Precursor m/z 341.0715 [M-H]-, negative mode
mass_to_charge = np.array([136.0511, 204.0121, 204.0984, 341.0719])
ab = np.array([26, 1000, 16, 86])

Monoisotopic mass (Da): 342.0787. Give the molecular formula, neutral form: C16H14N4O3S. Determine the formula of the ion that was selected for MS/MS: C16H13N4O3S-. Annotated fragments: 204.0121 C10H6NO2S-. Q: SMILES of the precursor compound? CCn1cc(NC(=O)c2cnc(-c3ccc4c(c3)OCO4)s2)cn1. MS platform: Bruker timsTOF Pro 2. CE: 20/40/60 eV combined. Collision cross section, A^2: 187.8.
